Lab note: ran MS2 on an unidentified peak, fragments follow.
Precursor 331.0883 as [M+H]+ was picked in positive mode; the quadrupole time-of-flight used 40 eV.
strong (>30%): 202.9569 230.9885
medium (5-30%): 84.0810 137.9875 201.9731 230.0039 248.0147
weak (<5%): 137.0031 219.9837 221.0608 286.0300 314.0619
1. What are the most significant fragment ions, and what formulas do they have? 230.9885 C9H8ClO3S+, 202.9569 C7H4ClO3S+, 201.9731 C7H5ClNO2S+
2. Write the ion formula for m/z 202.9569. C7H4ClO3S+
3. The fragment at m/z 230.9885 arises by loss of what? C5H12N2
4. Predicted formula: C14H19ClN2O3S
5. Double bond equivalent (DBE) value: 6
6. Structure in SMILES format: O=S(=O)(CC)c1ccc(Cl)c(C(=O)NC(CN)C2CC2)c1
